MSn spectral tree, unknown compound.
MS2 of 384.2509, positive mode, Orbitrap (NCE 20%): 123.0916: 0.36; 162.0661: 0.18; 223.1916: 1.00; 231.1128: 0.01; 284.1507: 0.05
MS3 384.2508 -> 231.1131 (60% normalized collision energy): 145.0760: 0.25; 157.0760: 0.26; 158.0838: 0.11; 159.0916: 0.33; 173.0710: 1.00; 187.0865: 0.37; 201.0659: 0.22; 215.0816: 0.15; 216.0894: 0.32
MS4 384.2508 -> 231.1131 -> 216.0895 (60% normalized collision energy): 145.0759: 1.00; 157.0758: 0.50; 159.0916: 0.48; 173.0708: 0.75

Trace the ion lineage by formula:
C20H30N7O+ -(C9H17N2)-> C11H13N5O+ -(CH3)-> C10H10N5O+
Adduct	[M+H]+
Formula	C20H29N7O
Smiles	CCCn1cc(CN2CCCN(C(=O)Nc3ccc(C4CC4)nn3)CC2)cn1
